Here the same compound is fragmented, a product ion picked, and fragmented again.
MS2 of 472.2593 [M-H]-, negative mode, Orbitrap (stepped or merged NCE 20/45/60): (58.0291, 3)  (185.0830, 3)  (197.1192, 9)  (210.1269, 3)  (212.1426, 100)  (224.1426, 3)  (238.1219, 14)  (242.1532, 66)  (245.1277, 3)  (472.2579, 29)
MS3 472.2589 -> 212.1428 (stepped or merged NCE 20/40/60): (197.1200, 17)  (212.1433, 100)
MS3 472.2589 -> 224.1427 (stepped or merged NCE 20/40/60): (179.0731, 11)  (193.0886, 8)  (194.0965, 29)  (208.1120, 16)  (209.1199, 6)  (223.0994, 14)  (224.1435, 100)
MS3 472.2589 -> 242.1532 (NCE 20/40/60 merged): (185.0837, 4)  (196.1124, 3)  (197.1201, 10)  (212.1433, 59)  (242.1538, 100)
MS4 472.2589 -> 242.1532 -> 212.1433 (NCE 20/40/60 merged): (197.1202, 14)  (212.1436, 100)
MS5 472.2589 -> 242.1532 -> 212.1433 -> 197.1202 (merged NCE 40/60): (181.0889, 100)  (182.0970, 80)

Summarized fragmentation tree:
C29H34N3O3- -(C14H16N2O3)-> C15H18N-
C29H34N3O3- -(C13H16N2O3)-> C16H18N-
C29H34N3O3- -(C13H14N2O2)-> C16H20NO- -(CH2O)-> C15H18N- -(CH3)-> C14H15N-
- Predicted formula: C29H35N3O3
- Which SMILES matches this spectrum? c1ccc(CC)c2[nH]c3c(c12)CCOC3(CC)CC(=O)NCC1CC(=O)N(Cc2ccccc2)C1
